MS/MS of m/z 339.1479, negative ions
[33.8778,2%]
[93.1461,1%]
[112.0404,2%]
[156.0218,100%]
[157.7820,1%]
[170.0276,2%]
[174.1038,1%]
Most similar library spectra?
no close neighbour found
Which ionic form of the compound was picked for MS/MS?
[M-H]-
Identify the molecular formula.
C17H25ClN2O3
Proposed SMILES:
CC(C)C(C)(O)C(=O)NCc1cc(Cl)ccc1N1CCOCC1
MS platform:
Bruker timsTOF Pro 2
Energy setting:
40 eV
Collision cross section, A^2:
190.4
